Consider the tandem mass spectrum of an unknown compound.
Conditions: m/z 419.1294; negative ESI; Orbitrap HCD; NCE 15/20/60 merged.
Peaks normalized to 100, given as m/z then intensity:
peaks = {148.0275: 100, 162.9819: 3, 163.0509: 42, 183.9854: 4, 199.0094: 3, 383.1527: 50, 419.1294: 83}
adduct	[M+Cl]-
precursor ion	C20H21ClFN4O3-
neutral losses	ClH (hydrogen chloride) to 383.1527
formula	C20H21FN4O3
smiles	Cn1c(=O)oc2cc(NC(=O)NCC3CCN(c4ccc(F)cc4)C3)ccc21
name	1-{[1-(4-fluorophenyl)pyrrolidin-3-yl]methyl}-3-(3-methyl-2-oxo-2,3-dihydro-1,3-benzoxazol-6-yl)urea
